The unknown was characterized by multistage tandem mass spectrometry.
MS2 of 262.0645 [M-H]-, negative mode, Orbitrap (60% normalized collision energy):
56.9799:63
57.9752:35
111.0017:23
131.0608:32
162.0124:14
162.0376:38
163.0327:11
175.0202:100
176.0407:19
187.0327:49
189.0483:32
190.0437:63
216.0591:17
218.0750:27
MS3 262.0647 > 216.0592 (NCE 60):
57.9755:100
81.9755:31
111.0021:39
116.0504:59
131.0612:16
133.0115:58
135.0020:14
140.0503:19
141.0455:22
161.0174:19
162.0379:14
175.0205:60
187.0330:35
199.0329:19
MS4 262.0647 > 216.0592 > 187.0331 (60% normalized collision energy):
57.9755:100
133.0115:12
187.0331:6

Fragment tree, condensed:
C12H12N3O2S- -(CH2O2)-> C11H10N3S- -(CH3N)-> C10H7N2S-
Deduce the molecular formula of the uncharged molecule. C12H13N3O2S
Canonical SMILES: O=C(O)CNc1ncnc2sc3c(c12)CCCC3
